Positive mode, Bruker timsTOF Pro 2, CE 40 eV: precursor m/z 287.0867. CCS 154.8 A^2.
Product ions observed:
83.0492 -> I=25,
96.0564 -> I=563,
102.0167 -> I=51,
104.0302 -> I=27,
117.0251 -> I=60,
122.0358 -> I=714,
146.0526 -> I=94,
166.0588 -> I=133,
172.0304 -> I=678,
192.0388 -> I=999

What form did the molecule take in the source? [M+H]+
Exact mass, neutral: 286.0790
Elemental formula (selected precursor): C10H10F3N6O+
Major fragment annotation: 192.0388 C6H5F3N3O+, 166.0588 C5H7F3N3+, 146.0526 C5H6F2N3+, 122.0358 C5H4N3O+
Assignment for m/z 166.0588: C5H7F3N3+
Name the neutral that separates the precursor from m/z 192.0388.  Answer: C4H5N3
Q: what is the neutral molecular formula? C10H9F3N6O
Q: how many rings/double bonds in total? 8
Which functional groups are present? urea, pyrazole, trifluoromethyl
Identify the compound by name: 1-(pyridazin-3-yl)-3-[1-(2,2,2-trifluoroethyl)-1H-pyrazol-3-yl]urea
Compound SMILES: O=C(Nc1cccnn1)Nc1ccn(CC(F)(F)F)n1
